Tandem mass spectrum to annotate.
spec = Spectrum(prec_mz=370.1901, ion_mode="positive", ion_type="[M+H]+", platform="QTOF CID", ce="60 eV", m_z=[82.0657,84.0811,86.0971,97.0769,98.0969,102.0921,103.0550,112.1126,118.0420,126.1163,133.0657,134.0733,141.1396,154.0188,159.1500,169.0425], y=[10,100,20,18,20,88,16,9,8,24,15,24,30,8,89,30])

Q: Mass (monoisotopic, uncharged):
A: 369.1819
Q: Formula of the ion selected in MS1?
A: C18H29ClN3O3+
Q: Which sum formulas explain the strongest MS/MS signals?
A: 169.0425 C9H10ClO+, 159.1500 C8H19N2O+, 141.1396 C8H17N2+, 126.1163 C7H14N2+, 102.0921 C5H12NO+, 98.0969 C6H12N+, 86.0971 C5H12N+, 84.0811 C5H10N+
Q: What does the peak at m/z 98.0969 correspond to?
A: C6H12N+
Q: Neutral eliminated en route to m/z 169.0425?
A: C9H19N3O2
Q: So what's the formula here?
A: C18H28ClN3O3
Q: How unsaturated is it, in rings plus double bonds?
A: 6
Q: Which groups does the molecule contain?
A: alcohol; methoxy; tertiary amine; urea; benzene ring; piperazine; aryl chloride
Q: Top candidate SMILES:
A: COc1ccc(CCNC(=O)N2CCN(CC(C)O)C(C)C2)c(Cl)c1
Q: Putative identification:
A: N-[2-(2-chloro-4-methoxyphenyl)ethyl]-4-(2-hydroxypropyl)-3-methylpiperazine-1-carboxamide
